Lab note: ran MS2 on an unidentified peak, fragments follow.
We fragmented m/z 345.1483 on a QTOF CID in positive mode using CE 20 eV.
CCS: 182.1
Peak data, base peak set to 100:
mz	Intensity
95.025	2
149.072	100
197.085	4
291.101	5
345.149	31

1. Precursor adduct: [M+H]+
2. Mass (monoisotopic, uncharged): 344.1404
3. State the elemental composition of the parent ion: C18H22ClN4O+
4. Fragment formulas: 291.101 C14H16ClN4O+, 197.085 C10H14ClN2+, 149.072 C8H9N2O+
5. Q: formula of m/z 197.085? C10H14ClN2+
6. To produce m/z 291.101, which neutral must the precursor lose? C4H6
7. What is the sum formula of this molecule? C18H21ClN4O
8. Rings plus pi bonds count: 10
9. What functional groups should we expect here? amide; aniline nitrogen; benzene ring; pyrazole; aryl chloride
10. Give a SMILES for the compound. CN1CCCN(C(=O)c2cnn(C3CCC3)c2)c2cc(Cl)ccc21
